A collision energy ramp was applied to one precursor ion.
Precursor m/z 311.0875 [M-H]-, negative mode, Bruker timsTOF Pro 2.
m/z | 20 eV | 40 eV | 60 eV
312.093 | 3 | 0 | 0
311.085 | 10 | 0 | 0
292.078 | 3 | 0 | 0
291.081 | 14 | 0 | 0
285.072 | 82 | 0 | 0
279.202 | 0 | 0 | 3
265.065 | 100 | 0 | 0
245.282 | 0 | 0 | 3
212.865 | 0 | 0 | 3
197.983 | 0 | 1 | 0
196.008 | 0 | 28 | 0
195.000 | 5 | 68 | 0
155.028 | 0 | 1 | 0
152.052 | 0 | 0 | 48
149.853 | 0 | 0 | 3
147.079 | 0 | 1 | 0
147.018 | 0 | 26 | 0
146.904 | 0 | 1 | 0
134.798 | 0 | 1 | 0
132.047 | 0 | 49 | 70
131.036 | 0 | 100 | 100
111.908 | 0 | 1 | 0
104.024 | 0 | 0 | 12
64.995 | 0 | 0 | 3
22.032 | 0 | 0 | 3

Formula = C14H17FN2O3S
Smiles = C#CC(C)(CC)NS(=O)(=O)c1ccc(F)c(NC(C)=O)c1
